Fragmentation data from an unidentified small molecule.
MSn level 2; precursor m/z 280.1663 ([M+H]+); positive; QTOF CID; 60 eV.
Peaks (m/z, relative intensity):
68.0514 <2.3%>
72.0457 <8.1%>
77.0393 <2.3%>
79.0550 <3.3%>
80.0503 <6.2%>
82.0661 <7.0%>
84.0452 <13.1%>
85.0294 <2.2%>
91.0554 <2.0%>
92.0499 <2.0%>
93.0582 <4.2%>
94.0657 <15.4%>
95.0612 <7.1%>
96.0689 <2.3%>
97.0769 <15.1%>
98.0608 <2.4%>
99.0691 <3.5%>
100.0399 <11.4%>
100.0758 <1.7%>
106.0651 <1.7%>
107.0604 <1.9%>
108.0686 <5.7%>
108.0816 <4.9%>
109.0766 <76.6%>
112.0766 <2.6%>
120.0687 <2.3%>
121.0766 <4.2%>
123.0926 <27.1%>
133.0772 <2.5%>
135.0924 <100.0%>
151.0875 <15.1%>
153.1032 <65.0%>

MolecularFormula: C14H21N3O3. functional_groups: lactone; tertiary amine; morpholine; pyrazole. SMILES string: Cc1cc(C)n(CC2CN(C3CCOC3=O)CCO2)n1.
